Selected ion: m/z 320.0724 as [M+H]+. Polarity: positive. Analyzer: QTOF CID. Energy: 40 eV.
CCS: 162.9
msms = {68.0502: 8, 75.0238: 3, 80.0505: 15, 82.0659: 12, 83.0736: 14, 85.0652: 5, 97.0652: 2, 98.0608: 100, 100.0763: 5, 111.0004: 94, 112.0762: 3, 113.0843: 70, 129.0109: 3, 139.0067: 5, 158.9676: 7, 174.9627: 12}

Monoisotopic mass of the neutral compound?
319.0645
Neutral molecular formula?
C13H18ClNO4S
Equivalents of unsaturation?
5
Deduced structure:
COCC1CC(OC)CN1S(=O)(=O)c1cccc(Cl)c1
